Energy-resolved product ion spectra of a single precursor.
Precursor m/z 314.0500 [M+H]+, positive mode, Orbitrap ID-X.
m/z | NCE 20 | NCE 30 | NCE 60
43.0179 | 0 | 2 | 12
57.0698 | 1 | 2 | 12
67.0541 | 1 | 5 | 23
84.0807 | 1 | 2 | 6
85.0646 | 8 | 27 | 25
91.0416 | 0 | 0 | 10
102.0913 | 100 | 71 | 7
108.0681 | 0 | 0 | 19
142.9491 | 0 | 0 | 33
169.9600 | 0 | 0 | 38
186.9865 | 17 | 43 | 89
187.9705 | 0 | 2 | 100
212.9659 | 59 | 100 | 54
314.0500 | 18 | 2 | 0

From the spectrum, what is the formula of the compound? C12H16BrN3O2
Tentative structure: Cc1nc(NC(=O)NCC2CCCO2)ccc1Br
